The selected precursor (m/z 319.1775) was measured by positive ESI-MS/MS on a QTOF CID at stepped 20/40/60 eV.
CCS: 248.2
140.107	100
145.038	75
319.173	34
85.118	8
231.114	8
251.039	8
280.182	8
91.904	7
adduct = [M+H]+
neutral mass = 318.1692
candidate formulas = C14H27N2O4P (-2.0 ppm), C8H24ClFN8O2 (+2.3 ppm), C16H22N4O3 (+3.2 ppm), C13H26N4O3S (-7.3 ppm); 24 CHNOPSFCl formulas within 10 ppm
formula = C16H22N4O3
rdbe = 8
groups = amide; alcohol; tertiary amine; nitrile; pyridine; morpholine
smiles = N1(C)C(C)COCC1(CO)CNC(=O)c1cnc(C)c(C#N)c1
